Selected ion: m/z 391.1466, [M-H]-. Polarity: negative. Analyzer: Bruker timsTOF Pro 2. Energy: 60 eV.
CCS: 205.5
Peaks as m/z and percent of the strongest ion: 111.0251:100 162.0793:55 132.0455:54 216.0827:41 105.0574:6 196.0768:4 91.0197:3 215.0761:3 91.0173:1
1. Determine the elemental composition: C23H21FN2O3
2. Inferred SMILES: c1(NC(=O)CNC(=O)Cc2ccccc2)cccc(COc2cccc(F)c2)c1
